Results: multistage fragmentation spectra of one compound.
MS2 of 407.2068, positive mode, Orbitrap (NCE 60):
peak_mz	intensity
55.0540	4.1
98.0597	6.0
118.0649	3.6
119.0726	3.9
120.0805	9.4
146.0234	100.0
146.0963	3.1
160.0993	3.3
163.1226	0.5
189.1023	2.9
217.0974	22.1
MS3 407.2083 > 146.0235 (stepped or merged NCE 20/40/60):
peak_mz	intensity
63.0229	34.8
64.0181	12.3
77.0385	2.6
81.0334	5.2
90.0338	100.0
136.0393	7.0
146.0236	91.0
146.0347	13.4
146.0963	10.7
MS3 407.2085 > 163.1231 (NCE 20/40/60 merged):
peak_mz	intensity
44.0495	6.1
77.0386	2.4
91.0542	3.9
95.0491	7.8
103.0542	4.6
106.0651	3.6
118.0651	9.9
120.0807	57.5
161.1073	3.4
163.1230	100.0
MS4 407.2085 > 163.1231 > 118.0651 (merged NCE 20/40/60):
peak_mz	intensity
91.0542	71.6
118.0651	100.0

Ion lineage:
C23H27N4O3+ -(C15H23N3O)-> C8H4NO2+
C23H27N4O3+ -(C13H12N2O3)-> C10H15N2+ -(C2H7N)-> C8H8N+
1. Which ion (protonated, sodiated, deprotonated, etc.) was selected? [M+H]+
2. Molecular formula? C23H26N4O3
3. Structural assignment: O=C(Nc1ccc(C(=O)N2CCCC2)cc1)C(=O)N1CCN(c2ccccc2)CC1
